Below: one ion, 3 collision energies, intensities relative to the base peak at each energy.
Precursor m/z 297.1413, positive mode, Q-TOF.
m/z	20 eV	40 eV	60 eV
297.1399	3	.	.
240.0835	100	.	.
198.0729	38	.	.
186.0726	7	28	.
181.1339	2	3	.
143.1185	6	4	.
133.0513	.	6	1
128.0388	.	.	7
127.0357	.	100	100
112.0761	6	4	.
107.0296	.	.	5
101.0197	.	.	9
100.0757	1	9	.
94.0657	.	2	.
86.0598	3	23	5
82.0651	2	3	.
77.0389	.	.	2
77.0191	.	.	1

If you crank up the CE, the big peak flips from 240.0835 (C12H12F2NO2+) to 127.0357 (C7H5F2+).
{"adduct": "[M+H]+", "formula": "C15H18F2N2O2", "smiles": "c1(CC(=O)N(C)CCC(=O)NC2CC2)cccc(F)c1F"}
